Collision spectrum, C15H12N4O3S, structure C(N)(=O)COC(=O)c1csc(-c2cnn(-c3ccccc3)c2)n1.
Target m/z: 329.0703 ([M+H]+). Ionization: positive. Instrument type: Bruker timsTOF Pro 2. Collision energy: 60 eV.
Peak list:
77.0393:30 104.0497:43 117.0577:5 118.0530:11 128.0500:23 140.0499:7 142.0529:23 143.0498:18 153.0450:8 155.0607:36 169.0638:100 181.0637:6 182.0716:77 187.0327:7 194.0716:9 226.0436:9
